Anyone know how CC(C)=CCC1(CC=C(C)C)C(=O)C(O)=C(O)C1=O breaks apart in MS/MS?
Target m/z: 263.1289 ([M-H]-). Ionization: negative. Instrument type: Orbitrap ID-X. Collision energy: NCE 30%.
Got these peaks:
above 30% of base peak:
125.9952; 194.0576
5-30%:
151.0030; 181.0499; 193.0499; 263.1281
below 5%:
96.9926
